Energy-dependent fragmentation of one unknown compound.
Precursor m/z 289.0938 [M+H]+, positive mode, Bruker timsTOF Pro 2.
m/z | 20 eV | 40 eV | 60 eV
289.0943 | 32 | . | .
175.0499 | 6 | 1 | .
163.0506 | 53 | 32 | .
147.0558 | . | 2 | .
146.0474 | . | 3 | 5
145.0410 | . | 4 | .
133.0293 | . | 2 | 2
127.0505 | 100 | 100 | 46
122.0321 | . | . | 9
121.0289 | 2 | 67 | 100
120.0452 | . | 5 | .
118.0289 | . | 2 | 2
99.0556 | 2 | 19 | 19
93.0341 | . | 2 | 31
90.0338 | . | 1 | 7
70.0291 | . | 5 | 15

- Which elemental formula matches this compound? C13H12N4O4
- Can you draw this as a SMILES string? O=C(COc1ccc(-c2nnco2)cc1)N1CCNC1=O
